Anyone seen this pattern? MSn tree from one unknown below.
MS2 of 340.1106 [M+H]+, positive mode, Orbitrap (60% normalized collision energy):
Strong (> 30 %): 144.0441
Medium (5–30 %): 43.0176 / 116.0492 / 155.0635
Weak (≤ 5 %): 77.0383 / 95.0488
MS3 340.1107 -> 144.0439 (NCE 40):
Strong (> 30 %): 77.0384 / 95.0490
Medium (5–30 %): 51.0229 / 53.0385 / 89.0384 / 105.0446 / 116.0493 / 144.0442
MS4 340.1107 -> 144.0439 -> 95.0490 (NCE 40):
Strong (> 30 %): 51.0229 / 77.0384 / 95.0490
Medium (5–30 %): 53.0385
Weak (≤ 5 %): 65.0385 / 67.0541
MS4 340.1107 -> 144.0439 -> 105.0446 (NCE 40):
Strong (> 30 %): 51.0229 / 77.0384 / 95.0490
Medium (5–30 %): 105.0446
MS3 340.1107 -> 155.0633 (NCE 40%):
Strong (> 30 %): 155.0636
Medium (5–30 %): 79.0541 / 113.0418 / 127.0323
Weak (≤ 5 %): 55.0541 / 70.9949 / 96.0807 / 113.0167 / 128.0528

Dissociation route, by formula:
C18H18N3O2S+ -(C9H12N2OS)-> C9H6NO+
C18H18N3O2S+ -(C11H7NO2)-> C7H11N2S+
Q: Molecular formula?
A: C18H17N3O2S
Q: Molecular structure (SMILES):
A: Cc1onc(-c2ccccc2)c1C(=O)Nc1nc2c(s1)CCCC2
